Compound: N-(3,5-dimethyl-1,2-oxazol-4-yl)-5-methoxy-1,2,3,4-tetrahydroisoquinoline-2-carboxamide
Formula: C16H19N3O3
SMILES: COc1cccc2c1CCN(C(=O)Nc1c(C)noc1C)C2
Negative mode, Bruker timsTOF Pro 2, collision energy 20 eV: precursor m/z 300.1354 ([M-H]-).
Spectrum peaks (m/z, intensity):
strong (>30%): 300.1358 98.0253 215.0834 138.0433 111.0561
medium (5-30%): 257.1296 259.1094 200.0595 204.1036 162.0919 97.0171 258.1265
